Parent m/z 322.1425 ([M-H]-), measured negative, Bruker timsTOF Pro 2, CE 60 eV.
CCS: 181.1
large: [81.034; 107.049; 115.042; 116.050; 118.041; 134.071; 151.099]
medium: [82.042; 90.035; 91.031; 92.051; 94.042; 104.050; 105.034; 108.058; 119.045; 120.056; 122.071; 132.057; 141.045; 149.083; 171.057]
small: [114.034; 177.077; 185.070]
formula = C16H17N7O
smiles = n1nccn1-c1ccc(C(=O)N2CCCCC2c2nnc[nH]2)cc1
